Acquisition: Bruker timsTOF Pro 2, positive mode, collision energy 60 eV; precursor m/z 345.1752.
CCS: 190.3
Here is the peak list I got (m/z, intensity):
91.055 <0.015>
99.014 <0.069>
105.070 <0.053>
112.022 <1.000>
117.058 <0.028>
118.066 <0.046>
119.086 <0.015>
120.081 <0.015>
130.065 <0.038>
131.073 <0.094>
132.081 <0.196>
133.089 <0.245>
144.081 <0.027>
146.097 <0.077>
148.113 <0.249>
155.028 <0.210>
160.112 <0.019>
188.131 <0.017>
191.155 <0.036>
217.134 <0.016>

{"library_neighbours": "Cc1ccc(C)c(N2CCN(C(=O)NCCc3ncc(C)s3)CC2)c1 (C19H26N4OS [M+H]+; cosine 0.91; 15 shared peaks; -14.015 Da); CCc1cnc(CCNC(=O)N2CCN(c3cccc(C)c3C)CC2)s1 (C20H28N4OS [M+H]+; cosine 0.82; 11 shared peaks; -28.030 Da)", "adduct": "[M+H]+", "formula": "C18H24N4OS", "smiles": "Cc1cccc(N2CCN(C(=O)NCCc3nccs3)CC2)c1C"}
